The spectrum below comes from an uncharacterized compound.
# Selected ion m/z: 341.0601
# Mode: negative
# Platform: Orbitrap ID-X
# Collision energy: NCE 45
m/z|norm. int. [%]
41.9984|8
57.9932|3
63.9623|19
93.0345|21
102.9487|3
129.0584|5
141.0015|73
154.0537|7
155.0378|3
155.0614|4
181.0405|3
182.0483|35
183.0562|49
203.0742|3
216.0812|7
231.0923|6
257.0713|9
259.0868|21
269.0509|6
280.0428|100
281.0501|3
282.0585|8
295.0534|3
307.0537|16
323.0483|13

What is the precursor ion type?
[M-H]-
Neutral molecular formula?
C17H14N2O4S
Tentative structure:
O=C(C=CC#Cc1cccc(NS(=O)(=O)c2ccccc2)c1)NO
Identify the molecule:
oxamflatin
